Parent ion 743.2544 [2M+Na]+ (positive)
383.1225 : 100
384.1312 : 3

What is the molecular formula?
C18H20N2O6
Which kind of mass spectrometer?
Bruker timsTOF Pro 2
CE:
20 eV
CCS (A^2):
259.6
